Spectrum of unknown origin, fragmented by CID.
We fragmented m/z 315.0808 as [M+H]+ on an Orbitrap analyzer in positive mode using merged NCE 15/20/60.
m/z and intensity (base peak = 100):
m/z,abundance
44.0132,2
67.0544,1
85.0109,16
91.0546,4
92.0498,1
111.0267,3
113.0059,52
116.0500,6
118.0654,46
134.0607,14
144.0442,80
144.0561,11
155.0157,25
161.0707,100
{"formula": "C16H14N2O3S", "groups": "carboxylic acid; amide; benzene ring; indole; thiophene", "smiles": "O=C(O)CC(NC(=O)c1ccc2cc[nH]c2c1)c1cccs1"}
